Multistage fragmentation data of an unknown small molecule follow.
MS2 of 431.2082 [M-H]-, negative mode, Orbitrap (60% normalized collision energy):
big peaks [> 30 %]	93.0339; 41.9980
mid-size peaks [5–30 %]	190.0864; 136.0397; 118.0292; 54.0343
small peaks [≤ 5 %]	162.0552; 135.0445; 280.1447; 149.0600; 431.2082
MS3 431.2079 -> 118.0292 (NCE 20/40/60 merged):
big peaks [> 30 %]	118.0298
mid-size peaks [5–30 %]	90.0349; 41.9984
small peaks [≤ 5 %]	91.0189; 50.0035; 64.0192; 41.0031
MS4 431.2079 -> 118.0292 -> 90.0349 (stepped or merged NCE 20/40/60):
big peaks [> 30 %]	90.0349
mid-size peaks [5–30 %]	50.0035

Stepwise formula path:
C25H27N4O3- -(C18H23N3O2)-> C7H4NO- -(CO)-> C6H4N-
1. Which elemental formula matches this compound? C25H28N4O3
2. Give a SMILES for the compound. COc1ccccc1C(=O)NC1CCN(C(=O)c2cc(-c3ccc(C)cc3C)n[nH]2)CC1
